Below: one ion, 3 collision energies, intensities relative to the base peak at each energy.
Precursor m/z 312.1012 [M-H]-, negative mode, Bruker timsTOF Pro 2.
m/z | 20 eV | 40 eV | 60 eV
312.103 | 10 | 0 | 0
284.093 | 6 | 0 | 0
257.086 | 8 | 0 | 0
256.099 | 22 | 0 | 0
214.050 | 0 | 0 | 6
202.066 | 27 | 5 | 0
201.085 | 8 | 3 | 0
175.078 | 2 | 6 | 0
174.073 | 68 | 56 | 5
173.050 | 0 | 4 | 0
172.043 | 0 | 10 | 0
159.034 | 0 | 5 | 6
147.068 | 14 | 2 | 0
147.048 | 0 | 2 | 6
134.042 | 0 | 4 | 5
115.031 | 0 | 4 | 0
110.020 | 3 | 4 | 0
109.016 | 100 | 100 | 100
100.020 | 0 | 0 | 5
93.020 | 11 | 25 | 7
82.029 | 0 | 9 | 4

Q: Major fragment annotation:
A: 109.016 C3HN4O-, 93.020 C3HN4-
Q: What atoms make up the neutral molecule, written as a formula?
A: C14H12FN7O
Q: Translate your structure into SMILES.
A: O=C(Nc1nnc[nH]1)c1nnn(-c2ccc(F)cc2)c1C1CC1
Q: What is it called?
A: 5-cyclopropyl-1-(4-fluorophenyl)-N-(4H-1,2,4-triazol-3-yl)-1H-1,2,3-triazole-4-carboxamide
